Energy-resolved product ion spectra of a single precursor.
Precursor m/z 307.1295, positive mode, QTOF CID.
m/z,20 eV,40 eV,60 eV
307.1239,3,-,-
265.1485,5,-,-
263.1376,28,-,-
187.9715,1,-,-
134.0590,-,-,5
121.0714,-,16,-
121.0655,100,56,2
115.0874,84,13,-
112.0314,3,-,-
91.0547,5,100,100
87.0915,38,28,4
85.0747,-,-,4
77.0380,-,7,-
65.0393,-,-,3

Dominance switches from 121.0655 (C8H9O+) to 91.0547 (C7H7+) across the collision energy range.
- Ion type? [M+H]+
- Assign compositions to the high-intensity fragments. 121.0655 C8H9O+; 115.0874 C5H11N2O+; 91.0547 C7H7+; 87.0915 C4H11N2+
- What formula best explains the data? C15H18N2O5
- Inferred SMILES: COc1ccccc1CC(=O)N1CCN(C(=O)C(=O)O)CC1
